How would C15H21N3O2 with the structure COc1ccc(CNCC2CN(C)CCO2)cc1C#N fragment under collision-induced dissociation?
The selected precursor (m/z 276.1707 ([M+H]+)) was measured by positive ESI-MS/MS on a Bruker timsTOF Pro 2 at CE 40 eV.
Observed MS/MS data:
+++ (over 30%): m/z 91.055	146.060
++ (5 to 30%): m/z 119.050
+ (up to 5%): m/z 77.039	100.076	105.034	117.057	118.065
Collision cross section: 166.0
